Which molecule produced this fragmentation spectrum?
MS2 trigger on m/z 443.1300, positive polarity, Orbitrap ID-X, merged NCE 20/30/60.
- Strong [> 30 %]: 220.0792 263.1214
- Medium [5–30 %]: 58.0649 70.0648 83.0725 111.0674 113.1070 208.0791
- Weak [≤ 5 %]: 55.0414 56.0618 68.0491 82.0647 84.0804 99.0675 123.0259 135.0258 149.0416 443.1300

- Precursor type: [M+H]+
- What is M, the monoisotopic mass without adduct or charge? 442.1230
- Formula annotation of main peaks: 263.1214 C14H19N2OS+; 220.0792 C12H14NOS+; 208.0791 C11H14NOS+; 113.1070 C6H13N2+; 83.0725 C5H9N+; 70.0648 C4H8N+; 68.0491 C4H6N+; 58.0649 C3H8N+
- Which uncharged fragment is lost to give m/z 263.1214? C8H5ClN2O
- Which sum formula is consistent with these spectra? C22H23ClN4O2S
- What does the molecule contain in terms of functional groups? amide; tertiary amine; thioether; benzene ring; aryl chloride
- Any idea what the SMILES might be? c1ccc(SCC(=O)N2CCCN(Cc3nc(-c4ccc(Cl)cc4)no3)CC2)cc1
- Give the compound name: 1-(4-{[3-(4-CHLOROPHENYL)-1,2,4-OXADIAZOL-5-YL]METHYL}-1,4-DIAZEPAN-1-YL)-2-(PHENYLSULFANYL)ETHAN-1-ONE
